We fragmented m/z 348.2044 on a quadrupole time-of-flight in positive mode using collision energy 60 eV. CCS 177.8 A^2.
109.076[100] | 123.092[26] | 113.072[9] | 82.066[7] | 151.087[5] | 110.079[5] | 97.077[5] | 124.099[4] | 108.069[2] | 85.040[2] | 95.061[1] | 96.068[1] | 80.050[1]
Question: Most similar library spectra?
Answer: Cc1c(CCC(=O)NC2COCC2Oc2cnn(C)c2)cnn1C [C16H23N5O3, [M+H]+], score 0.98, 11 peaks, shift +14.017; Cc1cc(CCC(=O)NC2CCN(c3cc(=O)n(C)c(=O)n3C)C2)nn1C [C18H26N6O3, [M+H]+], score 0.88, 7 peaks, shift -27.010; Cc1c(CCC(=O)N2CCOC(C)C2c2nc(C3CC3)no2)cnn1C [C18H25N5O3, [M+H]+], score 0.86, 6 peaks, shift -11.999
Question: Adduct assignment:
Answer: [M+H]+
Question: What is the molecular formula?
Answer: C17H25N5O3
Question: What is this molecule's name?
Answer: 3-(1,5-dimethyl-1H-pyrazol-4-yl)-N-[(3S,4S)-4-[(1-ethyl-1H-pyrazol-4-yl)oxy]oxolan-3-yl]propanamide
Question: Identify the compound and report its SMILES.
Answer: CCn1cc(OC2COCC2NC(=O)CCc2cnn(C)c2C)cn1
